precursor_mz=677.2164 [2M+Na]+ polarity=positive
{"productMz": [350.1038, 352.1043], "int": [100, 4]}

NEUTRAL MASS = 327.1140
FORMULA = C15H21NO5S
INSTRUMENT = Bruker timsTOF Pro 2
COLLISION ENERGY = 40 eV
CCS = 262.3
